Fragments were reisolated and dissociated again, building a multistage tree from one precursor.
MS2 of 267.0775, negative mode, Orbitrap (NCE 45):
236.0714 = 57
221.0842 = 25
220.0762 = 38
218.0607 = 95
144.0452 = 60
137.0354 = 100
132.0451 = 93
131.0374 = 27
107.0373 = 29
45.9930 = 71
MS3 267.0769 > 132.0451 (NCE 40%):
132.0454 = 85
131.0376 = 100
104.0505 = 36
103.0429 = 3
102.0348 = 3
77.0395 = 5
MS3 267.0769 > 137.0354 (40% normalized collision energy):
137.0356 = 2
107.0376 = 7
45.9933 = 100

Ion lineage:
C15H11N2O3- -(C7H5NO2)-> C8H6NO-
C15H11N2O3- -(C9H6O)-> C6H5N2O2-
Which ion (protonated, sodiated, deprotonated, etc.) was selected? [M-H]-. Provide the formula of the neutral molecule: C15H12N2O3. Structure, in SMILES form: O=C(C=CNc1cccc([N+](=O)[O-])c1)c1ccccc1.
